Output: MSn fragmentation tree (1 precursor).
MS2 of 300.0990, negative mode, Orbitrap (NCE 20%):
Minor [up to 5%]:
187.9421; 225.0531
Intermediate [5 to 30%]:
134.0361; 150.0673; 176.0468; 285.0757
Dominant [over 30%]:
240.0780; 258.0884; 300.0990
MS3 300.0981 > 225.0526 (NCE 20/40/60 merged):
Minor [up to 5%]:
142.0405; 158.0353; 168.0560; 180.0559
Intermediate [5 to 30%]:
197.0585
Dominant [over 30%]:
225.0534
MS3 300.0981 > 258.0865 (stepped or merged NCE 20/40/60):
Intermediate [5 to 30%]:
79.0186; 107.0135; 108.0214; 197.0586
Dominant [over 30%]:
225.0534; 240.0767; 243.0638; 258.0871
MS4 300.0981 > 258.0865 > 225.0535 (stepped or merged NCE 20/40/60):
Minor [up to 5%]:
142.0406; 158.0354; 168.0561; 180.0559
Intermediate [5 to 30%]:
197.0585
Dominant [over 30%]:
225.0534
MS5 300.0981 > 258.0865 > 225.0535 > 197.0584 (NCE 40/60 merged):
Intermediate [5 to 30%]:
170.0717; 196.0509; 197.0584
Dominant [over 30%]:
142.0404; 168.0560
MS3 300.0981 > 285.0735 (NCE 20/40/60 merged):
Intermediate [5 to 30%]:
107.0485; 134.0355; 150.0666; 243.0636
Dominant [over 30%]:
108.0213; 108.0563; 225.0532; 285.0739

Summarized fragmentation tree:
C15H14N3O4- -(C3H7O2)-> C12H7N3O2-
C15H14N3O4- -(C2H2O)-> C13H12N3O3- -(CH5O)-> C12H7N3O2- -(CO)-> C11H7N3O-
C15H14N3O4- -(CH3)-> C14H11N3O4-
Adduct: [M-H]-
Formula: C15H15N3O4
Smiles: COc1ccc(Oc2ncccc2NC(C)=O)c(C(N)=O)c1
